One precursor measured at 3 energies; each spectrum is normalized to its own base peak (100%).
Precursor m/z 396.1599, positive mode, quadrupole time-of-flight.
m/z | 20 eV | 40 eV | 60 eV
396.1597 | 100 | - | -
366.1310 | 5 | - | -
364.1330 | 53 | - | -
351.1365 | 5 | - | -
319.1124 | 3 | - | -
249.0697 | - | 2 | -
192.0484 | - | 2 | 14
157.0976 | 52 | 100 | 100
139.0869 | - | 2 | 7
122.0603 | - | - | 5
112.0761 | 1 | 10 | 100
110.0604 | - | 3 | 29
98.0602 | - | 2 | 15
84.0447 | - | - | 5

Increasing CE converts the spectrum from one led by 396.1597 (C18H26N3O5S+) to one led by 112.0761 (C6H10NO+).
ADDUCT: [M+H]+
FRAGMENTS: 364.1330 C17H22N3O4S+; 192.0484 C10H10NOS+; 157.0976 C7H13N2O2+; 112.0761 C6H10NO+; 110.0604 C6H8NO+; 98.0602 C5H8NO+
FORMULA: C18H25N3O5S
SMILES: COC(=O)c1c(NC(=O)CN2CCC(O)(C(N)=O)CC2)sc2c1CCCC2
